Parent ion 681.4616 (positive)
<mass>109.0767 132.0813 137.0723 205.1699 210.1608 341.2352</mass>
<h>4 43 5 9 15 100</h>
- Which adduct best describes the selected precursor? [2M+H]+
- What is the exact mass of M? 340.2263
- Predicted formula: C20H28N4O
- What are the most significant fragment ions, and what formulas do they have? 341.2352 C20H29N4O+; 210.1608 C11H20N3O+; 205.1699 C13H21N2+; 137.0723 C7H9N2O+; 132.0813 C9H10N+; 109.0767 C6H9N2+
- Functional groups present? amide, pyridine, pyrazole
- Structure, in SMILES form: c1(CC(=O)N(CC(C)C)C2CCCc3cccnc32)c(C)n[nH]c1C
- Instrument: Bruker timsTOF Pro 2
- Collision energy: 20/40/60 eV combined
- Collision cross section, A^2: 256.4
